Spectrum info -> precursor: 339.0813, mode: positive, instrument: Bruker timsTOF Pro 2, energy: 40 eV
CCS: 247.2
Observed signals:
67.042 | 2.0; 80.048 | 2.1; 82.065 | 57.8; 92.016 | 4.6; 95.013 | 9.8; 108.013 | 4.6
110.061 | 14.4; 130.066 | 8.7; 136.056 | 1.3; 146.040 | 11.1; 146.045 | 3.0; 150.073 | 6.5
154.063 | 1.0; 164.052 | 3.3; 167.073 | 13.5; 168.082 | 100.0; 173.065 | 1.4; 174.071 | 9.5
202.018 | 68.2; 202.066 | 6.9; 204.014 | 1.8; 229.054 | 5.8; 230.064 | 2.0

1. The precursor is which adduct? [M+H]+
2. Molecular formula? C15H15FN2O4S
3. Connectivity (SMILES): CN(C)S(=O)(=O)c1cc(C(=O)N2CCc3ccc(F)cc32)co1
